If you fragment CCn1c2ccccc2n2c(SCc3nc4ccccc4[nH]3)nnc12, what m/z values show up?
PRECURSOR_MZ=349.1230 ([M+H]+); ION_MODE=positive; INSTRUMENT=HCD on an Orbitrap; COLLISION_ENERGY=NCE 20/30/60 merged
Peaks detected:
104.049=8 | 131.060=100 = C8H7N2+ | 133.063=5 | 160.087=9 | 187.098=29 = C10H11N4+ | 219.070=32 = C10H11N4S+ | 291.148=8 | 349.123=48 = C18H17N6S+
